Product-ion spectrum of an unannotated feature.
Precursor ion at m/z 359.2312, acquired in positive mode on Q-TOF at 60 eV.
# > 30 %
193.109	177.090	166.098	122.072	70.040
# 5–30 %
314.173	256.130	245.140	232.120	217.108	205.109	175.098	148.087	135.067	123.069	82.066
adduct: [M+H]+
neutral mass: 358.2230
precursor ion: C17H27N8O+
formula: C17H26N8O
smiles: CN(C)CC1CC(O)CN1c1cc(NCC2(n3nccn3)CC2)ncn1
